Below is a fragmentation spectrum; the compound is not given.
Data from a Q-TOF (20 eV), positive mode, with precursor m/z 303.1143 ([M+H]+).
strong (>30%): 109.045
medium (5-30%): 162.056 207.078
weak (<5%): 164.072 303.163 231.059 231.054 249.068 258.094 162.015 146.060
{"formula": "C16H15FN2O3", "smiles": "c1(OC)ccc(NC(=O)C(=O)NCc2ccc(F)cc2)cc1"}
